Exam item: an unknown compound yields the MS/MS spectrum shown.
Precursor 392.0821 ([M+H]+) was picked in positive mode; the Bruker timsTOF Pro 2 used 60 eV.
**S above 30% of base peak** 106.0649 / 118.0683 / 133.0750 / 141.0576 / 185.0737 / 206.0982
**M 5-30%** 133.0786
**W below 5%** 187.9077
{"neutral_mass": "391.0757", "precursor_ion": "C18H19ClN3O3S+", "fragments": "133.0750 C8H9N2+, 106.0649 C7H8N+", "formula": "C18H18ClN3O3S", "rdbe": "11", "groups": "amide; aniline nitrogen; sulfonamide; benzene ring; aryl chloride", "smiles": "NS(=O)(=O)N1CCc2ccc(NC(=O)C3CC3c3cccc(Cl)c3)cc21"}
